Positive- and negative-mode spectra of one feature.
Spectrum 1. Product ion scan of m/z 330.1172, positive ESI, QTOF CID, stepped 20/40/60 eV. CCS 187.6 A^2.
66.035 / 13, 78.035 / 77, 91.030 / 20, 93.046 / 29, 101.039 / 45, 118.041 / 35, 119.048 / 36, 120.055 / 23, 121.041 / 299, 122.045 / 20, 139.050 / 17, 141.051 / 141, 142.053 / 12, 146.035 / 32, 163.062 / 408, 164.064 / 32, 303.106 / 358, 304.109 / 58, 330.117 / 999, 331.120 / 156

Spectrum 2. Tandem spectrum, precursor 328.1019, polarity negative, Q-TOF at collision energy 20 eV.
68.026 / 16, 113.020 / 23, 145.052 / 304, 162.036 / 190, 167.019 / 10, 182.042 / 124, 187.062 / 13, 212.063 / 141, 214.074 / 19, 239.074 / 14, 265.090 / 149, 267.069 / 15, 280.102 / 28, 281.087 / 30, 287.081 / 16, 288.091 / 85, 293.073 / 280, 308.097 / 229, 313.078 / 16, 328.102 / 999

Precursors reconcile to 329.1099 from 330.1172 as [M+H]+; 329.1092 from 328.1019 as [M-H]-.
Question: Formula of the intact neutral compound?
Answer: C16H13F2N5O
Question: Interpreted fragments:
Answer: from the [M+H]+ precursor, 141.051 C8H7F2+; 121.041 C6H5N2O+; 101.039 C8H5+
Question: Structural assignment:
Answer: CC(NC(=O)c1ccnc(-n2cncn2)c1)c1cc(F)ccc1F
